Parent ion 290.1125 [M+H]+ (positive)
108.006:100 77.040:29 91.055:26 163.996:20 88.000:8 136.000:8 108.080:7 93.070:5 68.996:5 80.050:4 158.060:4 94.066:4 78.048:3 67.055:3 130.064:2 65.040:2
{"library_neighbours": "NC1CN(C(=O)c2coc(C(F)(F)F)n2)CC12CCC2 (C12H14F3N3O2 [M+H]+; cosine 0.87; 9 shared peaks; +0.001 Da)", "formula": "C12H14F3N3O2", "name": "N-{3-aminospiro[3.3]heptan-1-yl}-2-(trifluoromethyl)-1,3-oxazole-4-carboxamide", "smiles": "NC1CC(NC(=O)c2coc(C(F)(F)F)n2)C12CCC2", "instrument": "Bruker timsTOF Pro 2", "collision_energy": "60 eV", "ccs": "173.7"}
